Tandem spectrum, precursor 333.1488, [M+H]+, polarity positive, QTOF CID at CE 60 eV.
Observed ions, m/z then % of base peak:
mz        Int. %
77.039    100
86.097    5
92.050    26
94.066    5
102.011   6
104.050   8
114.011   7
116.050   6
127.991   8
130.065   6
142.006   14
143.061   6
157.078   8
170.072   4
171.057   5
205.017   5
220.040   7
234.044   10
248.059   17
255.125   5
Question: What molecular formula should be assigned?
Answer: C17H21ClN4O
Question: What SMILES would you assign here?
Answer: CCCN1CCN(c2cnn(-c3ccccc3)c(=O)c2Cl)CC1
